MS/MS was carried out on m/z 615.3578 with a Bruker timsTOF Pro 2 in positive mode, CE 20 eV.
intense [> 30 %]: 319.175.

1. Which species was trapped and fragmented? [2M+Na]+
2. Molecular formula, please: C14H24N4O3
3. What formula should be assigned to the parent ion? C28H48N8NaO6+
4. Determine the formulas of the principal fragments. 319.175 C14H24N4NaO3+
